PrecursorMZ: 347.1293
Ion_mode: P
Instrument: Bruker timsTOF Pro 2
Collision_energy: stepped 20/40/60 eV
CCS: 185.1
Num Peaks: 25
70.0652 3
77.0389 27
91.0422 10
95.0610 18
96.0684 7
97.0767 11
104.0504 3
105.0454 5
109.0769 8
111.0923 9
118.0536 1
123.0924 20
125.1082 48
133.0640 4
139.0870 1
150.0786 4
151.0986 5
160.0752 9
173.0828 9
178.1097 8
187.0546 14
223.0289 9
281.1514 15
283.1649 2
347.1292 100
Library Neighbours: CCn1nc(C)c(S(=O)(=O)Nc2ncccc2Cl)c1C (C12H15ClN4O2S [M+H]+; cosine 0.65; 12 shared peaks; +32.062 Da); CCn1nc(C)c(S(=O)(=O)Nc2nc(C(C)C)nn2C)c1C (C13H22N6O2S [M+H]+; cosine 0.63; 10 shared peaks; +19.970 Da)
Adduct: [M+H]+
Candidate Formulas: C12H25ClFN2O4P (-1.2 ppm), C15H18N6O2S (+2.4 ppm), C12H22ClF3N4S (+4.2 ppm), C9H20F2N6O4S (-4.2 ppm), C17H18F4O3 (+8.1 ppm); 86 CHNOPSFCl formulas within 10 ppm
Formula: C15H18N6O2S
Fragments: 125.1082 C7H13N2+, 123.0924 C7H11N2+, 77.0389 C6H5+
Smiles: CCn1nc(C)c(S(=O)(=O)Nc2ncn(-c3ccccc3)n2)c1C
Name: 1-ethyl-3,5-dimethyl-N-(1-phenyl-1H-1,2,4-triazol-3-yl)-1H-pyrazole-4-sulfonamide
